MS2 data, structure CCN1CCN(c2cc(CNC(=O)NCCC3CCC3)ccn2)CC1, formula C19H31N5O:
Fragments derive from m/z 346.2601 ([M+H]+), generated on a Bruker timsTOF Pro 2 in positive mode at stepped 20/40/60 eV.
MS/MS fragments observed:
**s [above 30% of base peak]** 176.082 [C9H10N3O+], 346.261 [C19H32N5O+]
**m [5-30%]** 134.084 [C8H10N2+], 202.098 [C11H12N3O+], 275.187 [C15H23N4O+]
**w [below 5%]** 121.076 [C7H9N2+], 133.040 [C7H5N2O+], 148.087 [C8H10N3+], 150.103 [C8H12N3+], 160.099 [C10H12N2+], 204.113 [C11H14N3O+], 247.156 [C13H19N4O+]
